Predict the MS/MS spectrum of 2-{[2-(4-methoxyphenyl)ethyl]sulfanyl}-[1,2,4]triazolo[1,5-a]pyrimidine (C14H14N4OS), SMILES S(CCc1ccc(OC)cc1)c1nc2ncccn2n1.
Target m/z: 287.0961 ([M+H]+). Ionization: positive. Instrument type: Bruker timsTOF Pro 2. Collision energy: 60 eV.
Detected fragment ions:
HIGH: 105.070 [C8H9+], 103.055 [C8H7+], 91.055 [C7H7+], 79.054 [C6H7+], 77.039 [C6H5+]
MID: 135.081 [C9H11O+], 120.057, 119.050 [C8H7O+]
LOW: 120.044, 108.057, 102.046 [C8H6+], 94.042
